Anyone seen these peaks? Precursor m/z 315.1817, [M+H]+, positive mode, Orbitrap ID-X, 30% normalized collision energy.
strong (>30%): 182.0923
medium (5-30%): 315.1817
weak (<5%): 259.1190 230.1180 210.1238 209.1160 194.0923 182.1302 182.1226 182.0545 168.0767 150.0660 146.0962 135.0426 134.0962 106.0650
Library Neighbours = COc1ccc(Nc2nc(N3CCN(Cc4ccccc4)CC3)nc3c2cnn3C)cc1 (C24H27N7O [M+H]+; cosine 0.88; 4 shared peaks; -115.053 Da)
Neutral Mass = 314.1743
Candidate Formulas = C17H22N4O2 (+0.5 ppm), C12H25F3N4S (-2.5 ppm), C12H22F4N4O (+4.6 ppm); 15 CHNOPSFCl formulas within 5 ppm
Formula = C17H22N4O2
Fragments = 182.0923 C8H12N3O2+, 134.0962 C9H12N+
Smiles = COc1cc(N2CC(C)(C)C2c2cccnc2)nc(COC)n1
